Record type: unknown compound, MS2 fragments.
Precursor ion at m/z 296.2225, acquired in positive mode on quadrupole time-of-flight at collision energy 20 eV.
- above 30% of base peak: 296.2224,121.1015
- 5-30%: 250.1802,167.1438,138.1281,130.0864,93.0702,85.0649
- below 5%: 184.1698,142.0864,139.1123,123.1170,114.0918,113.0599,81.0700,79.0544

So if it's [M+H]+, the molecule itself is 296.2225 - 1.0073 = 295.2152 Da.
Mass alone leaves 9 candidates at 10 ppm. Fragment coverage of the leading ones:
C17H29NO3 +1.6 ppm, 100%
C11H30N5O2P +5.1 ppm, 23%
C15H26FN5 -6.8 ppm, 58%
Fragment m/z 167.1438 (C11H19O+) is derivable from C17H29NO3 only; C15H26FN5 lacks the atoms for it.
With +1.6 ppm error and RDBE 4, C17H29NO3 fits the fragments better than the alternatives.
My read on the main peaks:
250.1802 C15H24NO2+, loss of ethanol (C2H6O)
184.1698 C11H22NO+, loss of C6H8O2
167.1438 C11H19O+, loss of C6H11NO2
138.1281 C9H16N+, loss of C8H14O3
130.0864 C6H12NO2+, loss of C11H18O
121.1015 C9H13+, loss of C8H17NO3
113.0599 C6H9O2+, loss of C11H21NO
93.0702 C7H9+, loss of C10H21NO3
85.0649 C5H9O+, loss of C12H21NO2
Fragments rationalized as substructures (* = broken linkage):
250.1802 *C1CC(NC(=O)C2CCOCC2)C12CCCCC2
184.1698 *NC1CC(OCC)C12CCCCC2
167.1438 *C1CC(OCC)C12CCCCC2
138.1281 *NC1CC(*)C12CCCCC2
The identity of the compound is CCOC1CC(NC(=O)C2CCOCC2)C12CCCCC2, formula C17H29NO3.
